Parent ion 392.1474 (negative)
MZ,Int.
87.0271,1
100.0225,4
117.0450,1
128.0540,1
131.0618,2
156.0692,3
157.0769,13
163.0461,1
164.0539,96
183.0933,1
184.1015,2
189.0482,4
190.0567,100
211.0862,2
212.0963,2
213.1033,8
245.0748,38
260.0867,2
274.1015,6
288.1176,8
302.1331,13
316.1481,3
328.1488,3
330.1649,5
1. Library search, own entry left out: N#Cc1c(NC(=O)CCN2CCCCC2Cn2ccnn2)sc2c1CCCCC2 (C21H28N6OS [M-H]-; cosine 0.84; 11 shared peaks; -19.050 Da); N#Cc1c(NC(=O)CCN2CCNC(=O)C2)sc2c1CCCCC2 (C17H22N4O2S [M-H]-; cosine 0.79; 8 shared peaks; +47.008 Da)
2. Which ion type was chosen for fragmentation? [M-H]-
3. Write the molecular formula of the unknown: C19H27N3O2S2
4. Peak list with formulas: 330.1649 C18H24N3OS-, 302.1331 C16H20N3OS-, 288.1176 C15H18N3OS-, 274.1015 C14H16N3OS-, 245.0748 C13H13N2OS-, 190.0567 C10H10N2S-, 164.0539 C9H10NS-, 100.0225 C4H6NS-
5. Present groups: amide; tertiary amine; nitrile; thiophene
6. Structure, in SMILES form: CC1(C)CS(=O)CCN1CCC(=O)Nc1sc2c(c1C#N)CCCCC2
7. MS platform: Bruker timsTOF Pro 2
8. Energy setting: 60 eV
9. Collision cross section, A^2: 199.0
